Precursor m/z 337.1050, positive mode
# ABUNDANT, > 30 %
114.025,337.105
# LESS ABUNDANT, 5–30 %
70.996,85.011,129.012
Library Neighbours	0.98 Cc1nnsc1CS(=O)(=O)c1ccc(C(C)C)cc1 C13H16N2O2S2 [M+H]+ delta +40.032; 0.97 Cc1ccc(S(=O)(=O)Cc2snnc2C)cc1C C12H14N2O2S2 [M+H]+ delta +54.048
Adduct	[M+H]+
Candidate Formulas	C14H21ClO7 (+0.4 ppm), C16H12N6O3 (+1.9 ppm), C8H13F5N6O3 (+2.4 ppm), C16H20N2O2S2 (+3.3 ppm), C11H18FN4O5P (-6.4 ppm); 93 CHNOPSFCl formulas within 10 ppm
Formula	C16H20N2O2S2
Groups	sulfone; benzene ring
Smiles	C(c1snnc1C)S(=O)(=O)c1ccc(C2CCCCC2)cc1
Instrument	Bruker timsTOF Pro 2
Collision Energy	20/40/60 eV combined
Ccs	188.6
